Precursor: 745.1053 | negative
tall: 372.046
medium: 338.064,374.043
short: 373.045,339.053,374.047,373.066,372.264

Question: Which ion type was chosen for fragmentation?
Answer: [2M-H]-
Question: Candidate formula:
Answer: C17H15N3O3S2
Question: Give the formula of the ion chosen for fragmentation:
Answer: C34H29N6O6S4-
Question: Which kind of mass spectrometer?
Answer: Bruker timsTOF Pro 2
Question: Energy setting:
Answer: 40 eV
Question: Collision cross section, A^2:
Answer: 250.9
